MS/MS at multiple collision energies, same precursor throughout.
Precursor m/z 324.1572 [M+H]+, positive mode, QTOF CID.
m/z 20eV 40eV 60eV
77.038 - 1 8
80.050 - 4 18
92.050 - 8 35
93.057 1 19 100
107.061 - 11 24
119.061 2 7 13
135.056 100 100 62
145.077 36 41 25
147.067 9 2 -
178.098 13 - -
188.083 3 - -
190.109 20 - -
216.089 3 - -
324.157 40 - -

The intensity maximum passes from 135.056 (C7H7N2O+) at low energy to 93.057 (C6H7N+) at high energy.
1. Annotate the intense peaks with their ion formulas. 190.109 C9H12N5+, 178.098 C9H12N3O+, 135.056 C7H7N2O+, 119.061 C7H7N2+, 107.061 C6H7N2+, 93.057 C6H7N+, 92.050 C6H6N+, 80.050 C5H6N+
2. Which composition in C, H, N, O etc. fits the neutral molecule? C16H17N7O
3. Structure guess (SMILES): CC(NC(=O)NCc1ccncc1)c1nnnn1-c1ccccc1
